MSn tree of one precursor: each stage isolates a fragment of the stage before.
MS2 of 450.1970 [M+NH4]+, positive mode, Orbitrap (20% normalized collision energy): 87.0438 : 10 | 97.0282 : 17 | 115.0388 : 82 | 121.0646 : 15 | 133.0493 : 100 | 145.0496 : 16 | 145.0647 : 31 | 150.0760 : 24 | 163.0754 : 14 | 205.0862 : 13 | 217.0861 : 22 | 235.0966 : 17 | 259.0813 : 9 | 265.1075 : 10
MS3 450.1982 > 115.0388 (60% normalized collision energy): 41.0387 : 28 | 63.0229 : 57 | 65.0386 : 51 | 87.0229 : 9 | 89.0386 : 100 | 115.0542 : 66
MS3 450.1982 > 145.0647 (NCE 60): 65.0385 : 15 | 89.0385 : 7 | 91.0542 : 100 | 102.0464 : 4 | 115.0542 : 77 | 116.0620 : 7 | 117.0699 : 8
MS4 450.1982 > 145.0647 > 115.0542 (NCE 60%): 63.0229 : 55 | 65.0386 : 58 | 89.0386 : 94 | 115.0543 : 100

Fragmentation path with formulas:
C19H32NO11+ -(C14H25NO8)-> C5H7O3+
C19H32NO11+ -(C9H23NO10)-> C10H9O+ -(CH2O)-> C9H7+
formula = C19H28O11
class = Organooxygen compounds / Carbohydrates and carbohydrate conjugates
smiles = OCC1OC(OCCc2ccc(O)cc2)C(OC2OCC(O)(CO)C2O)C(O)C1O
name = Darendoside A
main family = Lamiaceae
